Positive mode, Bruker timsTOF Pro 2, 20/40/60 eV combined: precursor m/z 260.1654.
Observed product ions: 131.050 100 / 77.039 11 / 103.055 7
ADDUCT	[M+H]+
FORMULA	C16H21NO2
SMILES	N(Cc1cc2ccccc2o1)C1CC(OC(C)C)C1
